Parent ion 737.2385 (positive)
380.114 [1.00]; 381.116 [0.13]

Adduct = [2M+Na]+
Formula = C19H20ClN3O2
Precursor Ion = C38H40Cl2N6NaO4+
Instrument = Bruker timsTOF Pro 2
Collision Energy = 20 eV
Ccs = 260.9
